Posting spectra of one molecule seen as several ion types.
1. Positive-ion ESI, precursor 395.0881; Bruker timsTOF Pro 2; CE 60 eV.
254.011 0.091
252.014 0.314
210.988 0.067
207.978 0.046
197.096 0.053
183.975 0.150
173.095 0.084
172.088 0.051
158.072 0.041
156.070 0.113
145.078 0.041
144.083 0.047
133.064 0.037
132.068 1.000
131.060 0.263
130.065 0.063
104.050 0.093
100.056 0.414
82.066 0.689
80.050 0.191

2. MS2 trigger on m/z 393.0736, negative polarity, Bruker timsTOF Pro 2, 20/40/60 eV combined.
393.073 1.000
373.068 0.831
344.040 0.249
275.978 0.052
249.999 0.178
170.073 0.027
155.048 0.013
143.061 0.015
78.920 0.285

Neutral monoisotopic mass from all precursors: 394.0808 from 395.0881 as [M+H]+, 394.0809 from 393.0736 as [M-H]-.
formula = C17H20BrFN4O
fragments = from the [M-H]- precursor, 373.068 C17H18BrN4O-; 344.040 C16H15BrN3O-; 275.978 C11H7BrN3O-; 249.999 C10H9BrN3-; 78.920 Br-
smiles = Cc1cc(NC(=O)CC2CCNCC2F)n(-c2cccc(Br)c2)n1
